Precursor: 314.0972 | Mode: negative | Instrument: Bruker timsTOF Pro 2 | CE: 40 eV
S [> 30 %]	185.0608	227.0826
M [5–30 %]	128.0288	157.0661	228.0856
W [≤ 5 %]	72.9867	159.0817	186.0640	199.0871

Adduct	[M-H]-
Formula	C16H17N3O2S
Smiles	CCc1nnc(NC(=O)Cc2coc3cc(C)cc(C)c23)s1
